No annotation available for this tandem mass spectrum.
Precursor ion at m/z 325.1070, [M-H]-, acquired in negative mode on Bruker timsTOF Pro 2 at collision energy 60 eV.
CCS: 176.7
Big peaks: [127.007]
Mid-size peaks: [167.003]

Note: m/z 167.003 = C7H4ClN2O-
State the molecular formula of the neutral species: C14H19ClN4O3
Molecular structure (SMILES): CC1(NCC(=O)O)CCN(CC(=O)Nc2ccc(Cl)cn2)C1
